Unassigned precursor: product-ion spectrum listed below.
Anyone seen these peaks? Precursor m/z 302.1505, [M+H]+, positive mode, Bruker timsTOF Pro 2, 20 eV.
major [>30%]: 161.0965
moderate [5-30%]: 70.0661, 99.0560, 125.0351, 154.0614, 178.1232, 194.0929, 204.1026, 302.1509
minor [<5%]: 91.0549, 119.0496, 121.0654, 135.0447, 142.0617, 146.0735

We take [M+H]+, so the intact neutral weighs 302.1505 - 1.0073 = 301.1432 Da.
Formula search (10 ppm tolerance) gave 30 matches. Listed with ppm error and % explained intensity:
C13H20FN3O4 -1.9 ppm, 93%
C16H19N3O3 +1.9 ppm, 96%
C9H16FN9O2 +7.1 ppm, 95%
C13H23N3O3S -9.3 ppm, 93%
Parsimony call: C16H19N3O3 (+1.9 ppm, RDBE 9) beats C9H16FN9O2, which covers the fragments equally but needs more heteroatom kinds.
Candidate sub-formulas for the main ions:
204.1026 C12H14NO2+, loss of C4H6N2O
194.0929 C9H12N3O2+, loss of C7H8O
178.1232 C11H16NO+, loss of C5H4N2O2
161.0965 C11H13O+, loss of C5H7N3O2
154.0614 C6H8N3O2+, loss of C10H12O
142.0617 C5H8N3O2+, loss of C11H12O
125.0351 C5H5N2O2+, loss of C11H15NO
99.0560 C4H7N2O+, loss of C12H13NO2
70.0661 C4H8N+, loss of C12H12N2O3; pyrrolinium (proline/pyrrolidine immonium)
Result: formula C16H19N3O3, SMILES C1(c2ccc(OC)cc2)CCCN1C(=O)Nc1cc(C)on1
